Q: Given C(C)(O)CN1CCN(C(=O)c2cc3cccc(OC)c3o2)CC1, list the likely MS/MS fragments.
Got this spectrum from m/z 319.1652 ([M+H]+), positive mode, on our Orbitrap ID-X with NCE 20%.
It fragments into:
{127.123, 2%}
{175.039, 2%}
{218.081, 8%}
{244.097, 3%}
{276.123, 14%}
{301.155, 7%}
{319.165, 100%}
